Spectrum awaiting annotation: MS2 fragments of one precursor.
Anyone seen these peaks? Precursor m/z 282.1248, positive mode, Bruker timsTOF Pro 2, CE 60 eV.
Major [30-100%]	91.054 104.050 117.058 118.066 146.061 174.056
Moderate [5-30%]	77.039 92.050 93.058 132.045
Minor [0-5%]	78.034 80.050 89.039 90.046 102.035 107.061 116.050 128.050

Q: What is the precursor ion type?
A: [M+H]+
Q: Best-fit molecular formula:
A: C16H15N3O2
Q: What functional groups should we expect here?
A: amide; lactam; benzene ring; pyridine
Q: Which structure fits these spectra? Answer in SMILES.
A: n1cccc(CNC(=O)c2ccc3c(c2)CCC(=O)N3)c1
Q: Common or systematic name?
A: 2-oxo-N-[(pyridin-3-yl)methyl]-1,2,3,4-tetrahydroquinoline-6-carboxamide
